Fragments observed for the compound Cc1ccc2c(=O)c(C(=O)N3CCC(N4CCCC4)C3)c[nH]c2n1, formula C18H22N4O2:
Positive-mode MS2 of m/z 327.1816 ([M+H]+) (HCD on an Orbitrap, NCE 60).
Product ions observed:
strong (>30%): 113.107 [C6H13N2+] 159.055 [C9H7N2O+] 173.071 187.050 [C10H7N2O2+]
medium (5-30%): 70.065 [C4H8N+] 96.081 [C6H10N+] 109.076 [C6H9N2+] 124.112 [C8H14N+] 131.060 [C8H7N2+] 141.139 [C8H17N2+]
weak (<5%): 186.066 [C10H8N3O+]
